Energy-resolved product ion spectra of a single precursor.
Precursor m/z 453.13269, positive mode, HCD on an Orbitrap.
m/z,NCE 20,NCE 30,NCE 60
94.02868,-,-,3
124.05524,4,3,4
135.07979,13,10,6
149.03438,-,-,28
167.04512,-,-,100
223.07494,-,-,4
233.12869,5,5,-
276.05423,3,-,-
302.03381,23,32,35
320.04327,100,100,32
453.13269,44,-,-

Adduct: [M+H]+
Fragments: 149.03438 C7H5N2O2+; 135.07979 C9H11O+
Formula: C23H21ClN4O4
Smiles: c1(Cl)ccc(-n2c(=O)[nH]c3c(C(=O)NCCc4ccccc4OC)cn(C)c3c2=O)cc1
